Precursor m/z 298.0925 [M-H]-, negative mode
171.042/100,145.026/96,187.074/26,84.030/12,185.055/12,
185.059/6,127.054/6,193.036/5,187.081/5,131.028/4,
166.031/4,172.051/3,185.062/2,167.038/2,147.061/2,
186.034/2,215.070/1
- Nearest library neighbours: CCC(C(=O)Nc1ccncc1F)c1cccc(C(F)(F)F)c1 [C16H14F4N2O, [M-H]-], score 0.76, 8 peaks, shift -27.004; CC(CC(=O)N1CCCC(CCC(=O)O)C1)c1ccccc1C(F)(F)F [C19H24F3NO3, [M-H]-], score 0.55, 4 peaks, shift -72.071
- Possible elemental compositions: C12H12F3N5O (+1.3 ppm), C11H16F3NO5 (+5.7 ppm), C14H13N5O3 (-6.9 ppm), C12H18ClN5S (+8.8 ppm); 33 CHNOPSFCl formulas within 10 ppm
- Provide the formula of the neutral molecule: C12H12F3N5O
- What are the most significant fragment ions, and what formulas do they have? 187.074 C10H10F3-, 185.059 C10H8F3-, 171.042 C9H6F3-, 145.026 C7H4F3-, 84.030 CH2N5-
- How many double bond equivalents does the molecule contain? 8
- Which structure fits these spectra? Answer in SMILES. CCC(C(=O)Nc1nnn[nH]1)c1cccc(C(F)(F)F)c1
- What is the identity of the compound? N-(1H-1,2,3,4-tetrazol-5-yl)-2-[3-(trifluoromethyl)phenyl]butanamide
- Instrument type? Bruker timsTOF Pro 2
- Collision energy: 60 eV
- Collision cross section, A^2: 165.4
